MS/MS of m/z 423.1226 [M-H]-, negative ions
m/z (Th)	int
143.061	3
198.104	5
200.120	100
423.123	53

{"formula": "C22H21ClN4O3", "fragments": "200.120 C12H14N3-; 198.104 C12H12N3-", "smiles": "O=C(CN1C(=O)COc2ccc(Cl)cc21)N1CCC(c2nc3ccccc3[nH]2)CC1", "instrument": "Bruker timsTOF Pro 2", "collision_energy": "stepped 20/40/60 eV", "ccs": "205.2"}
